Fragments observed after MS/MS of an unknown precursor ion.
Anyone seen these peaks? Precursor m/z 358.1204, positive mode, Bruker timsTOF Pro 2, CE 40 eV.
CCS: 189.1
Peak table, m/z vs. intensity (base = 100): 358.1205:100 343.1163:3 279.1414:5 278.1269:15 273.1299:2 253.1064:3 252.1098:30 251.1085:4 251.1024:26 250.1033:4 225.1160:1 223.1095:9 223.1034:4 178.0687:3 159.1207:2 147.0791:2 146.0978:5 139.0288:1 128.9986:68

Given [M+Na]+, one obtains M = 358.1204 - 22.9892 = 335.1312 Da.
formula_candidates=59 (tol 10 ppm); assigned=C16H21N3O3S; error=+2.4 ppm; rdbe=8
With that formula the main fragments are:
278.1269 C15H17N3NaO+, loss of CH4O2S
252.1098 C13H15N3NaO+, loss of C3H6O2S
250.1033 C12H16N3OS+, loss of C4H5NaO2
146.0978 C10H12N+, loss of C6H9N2NaO3S
128.9986 C3H6NaO2S+, loss of C13H15N3O
Interpreted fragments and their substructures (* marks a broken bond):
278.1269 *CCn1ccc(NC(=O)c2ccc(C(C)C)cc2)n1
252.1098 *n1ccc(NC(=O)c2ccc(C(C)C)cc2)n1
128.9986 *CCS(C)(=O)=O
Solution: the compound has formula C16H21N3O3S and SMILES CC(C)c1ccc(C(=O)Nc2ccn(CCS(C)(=O)=O)n2)cc1.
